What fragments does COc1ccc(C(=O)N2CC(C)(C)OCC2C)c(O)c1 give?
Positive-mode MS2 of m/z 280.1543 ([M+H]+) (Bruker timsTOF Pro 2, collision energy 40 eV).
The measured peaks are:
72.0816 ... 3, 95.0493 ... 10, 108.0211 ... 3, 123.0444 ... 3, 130.1232 ... 8, 137.0601 ... 10, 151.0394 ... 100
CCS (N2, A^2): 163.4
